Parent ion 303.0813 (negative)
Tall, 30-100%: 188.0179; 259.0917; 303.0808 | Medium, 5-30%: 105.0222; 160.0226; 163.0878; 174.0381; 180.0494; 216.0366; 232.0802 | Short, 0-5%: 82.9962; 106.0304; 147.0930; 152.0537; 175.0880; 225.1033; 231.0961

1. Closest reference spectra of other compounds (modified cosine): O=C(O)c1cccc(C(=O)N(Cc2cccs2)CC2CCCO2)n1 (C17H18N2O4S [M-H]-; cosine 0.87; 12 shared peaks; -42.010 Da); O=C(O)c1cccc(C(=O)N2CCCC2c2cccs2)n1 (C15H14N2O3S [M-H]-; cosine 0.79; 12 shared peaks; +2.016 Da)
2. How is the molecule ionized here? [M-H]-
3. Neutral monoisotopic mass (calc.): 304.0882
4. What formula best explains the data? C15H16N2O3S
5. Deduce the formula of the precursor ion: C15H15N2O3S-
6. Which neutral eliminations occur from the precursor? CO2 (carbon dioxide) to 259.0917
7. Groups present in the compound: carboxylic acid, amide, pyridine, thiophene
8. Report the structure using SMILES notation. CC(C)N(Cc1cccs1)C(=O)c1cccc(C(=O)O)n1
9. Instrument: Bruker timsTOF Pro 2
10. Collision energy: 20 eV
11. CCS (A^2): 173.2
